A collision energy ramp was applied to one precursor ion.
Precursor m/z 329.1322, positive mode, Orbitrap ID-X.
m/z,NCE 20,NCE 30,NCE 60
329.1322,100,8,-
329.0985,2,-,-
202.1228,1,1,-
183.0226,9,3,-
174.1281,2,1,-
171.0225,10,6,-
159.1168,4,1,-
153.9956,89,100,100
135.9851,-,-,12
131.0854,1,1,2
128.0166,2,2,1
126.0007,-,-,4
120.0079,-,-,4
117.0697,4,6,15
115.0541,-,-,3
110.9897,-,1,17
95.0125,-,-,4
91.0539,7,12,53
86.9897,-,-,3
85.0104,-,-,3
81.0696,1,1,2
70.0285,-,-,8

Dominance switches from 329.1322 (C18H21N2O2S+) to 153.9956 (C6H4NO2S+) across the collision energy range.
State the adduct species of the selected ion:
[M+H]+
Main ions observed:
153.9956 C6H4NO2S+, 135.9851 C6H2NOS+, 117.0697 C9H9+, 110.9897 C5H3OS+, 91.0539 C7H7+
Give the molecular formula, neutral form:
C18H20N2O2S
Best-matching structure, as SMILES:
C1(CCc2ccccc2)CCCN1C(=O)c1cc(C(N)=O)cs1
